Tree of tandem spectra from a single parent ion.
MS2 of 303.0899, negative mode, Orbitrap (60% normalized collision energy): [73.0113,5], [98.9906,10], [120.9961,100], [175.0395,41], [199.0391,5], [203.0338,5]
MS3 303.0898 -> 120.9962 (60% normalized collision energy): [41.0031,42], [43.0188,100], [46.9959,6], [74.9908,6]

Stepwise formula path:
C13H19O6S- -(C10H14O3)-> C3H5O3S-
ADDUCT: [M-H]-
FORMULA: C13H20O6S
CLASS: Fatty acids and conjugates
SMILES: CC1CCC(=O)CC(SCC(O)C(=O)O)CCC(=O)O1
